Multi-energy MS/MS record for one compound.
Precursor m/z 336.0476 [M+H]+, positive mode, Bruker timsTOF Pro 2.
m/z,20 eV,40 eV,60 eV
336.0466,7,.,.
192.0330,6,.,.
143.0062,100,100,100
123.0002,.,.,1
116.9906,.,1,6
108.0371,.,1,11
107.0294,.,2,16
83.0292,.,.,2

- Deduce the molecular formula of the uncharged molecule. C13H15ClFNO4S
- Tentative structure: c1(F)cccc(Cl)c1COC(=O)CN1CCS(=O)(=O)CC1
